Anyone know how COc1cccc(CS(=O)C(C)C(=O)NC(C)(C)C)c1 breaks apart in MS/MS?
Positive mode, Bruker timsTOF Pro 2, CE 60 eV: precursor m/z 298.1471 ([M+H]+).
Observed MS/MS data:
(91.055,100)[C7H7+]  (121.065,67)[C8H9O+]  (78.047,27)[C6H6+]  (77.039,24)[C6H5+]  (106.042,13)[C7H6O+]  (137.006,3)[C7H5OS+]
